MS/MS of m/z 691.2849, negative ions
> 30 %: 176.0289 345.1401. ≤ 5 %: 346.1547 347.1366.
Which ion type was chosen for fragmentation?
[2M-H]-
Best-fit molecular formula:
C17H22N4O2S
How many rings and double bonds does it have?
9
Elucidated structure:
CCC(NC(=O)Nc1nc(-c2ccccc2)ns1)C1CCOCC1
MS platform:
Bruker timsTOF Pro 2
Collision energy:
40 eV
Collision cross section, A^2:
256.9
